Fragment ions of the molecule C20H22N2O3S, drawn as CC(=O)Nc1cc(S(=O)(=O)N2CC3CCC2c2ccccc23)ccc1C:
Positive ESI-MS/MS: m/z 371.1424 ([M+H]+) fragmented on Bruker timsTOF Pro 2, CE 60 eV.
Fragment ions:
77.0393	3	C6H5+
91.0548	2	C7H7+
115.0549	9	C9H7+
127.0550	19	C10H7+
128.0626	100	C10H8+
141.0704	4	C11H9+
143.0861	13	C11H11+
148.0763	3	C9H10NO+
